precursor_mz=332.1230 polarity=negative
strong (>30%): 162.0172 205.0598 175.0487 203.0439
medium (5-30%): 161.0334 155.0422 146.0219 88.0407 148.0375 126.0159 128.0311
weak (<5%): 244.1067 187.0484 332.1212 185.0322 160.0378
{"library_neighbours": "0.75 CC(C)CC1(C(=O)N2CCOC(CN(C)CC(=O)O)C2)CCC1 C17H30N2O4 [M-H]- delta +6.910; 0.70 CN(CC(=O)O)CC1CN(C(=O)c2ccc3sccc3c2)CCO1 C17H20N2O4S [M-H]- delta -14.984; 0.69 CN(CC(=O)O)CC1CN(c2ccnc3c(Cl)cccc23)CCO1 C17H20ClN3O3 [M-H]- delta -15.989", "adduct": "[M-H]-", "neutral_mass": "333.1300", "formula": "C14H18F3N3O3", "fragments": "205.0598 C8H8F3N2O-, 203.0439 C8H6F3N2O-, 175.0487 C7H6F3N2-, 161.0334 C6H4F3N2-, 155.0422 C7H5F2N2-", "groups": "carboxylic acid, tertiary amine, pyridine, morpholine, trifluoromethyl", "smiles": "CN(CC(=O)O)CC1CN(c2cccc(C(F)(F)F)n2)CCO1", "name": "2-[methyl({4-[6-(trifluoromethyl)pyridin-2-yl]morpholin-2-yl}methyl)amino]acetic acid", "instrument": "Bruker timsTOF Pro 2", "collision_energy": "40 eV", "ccs": "175.3"}
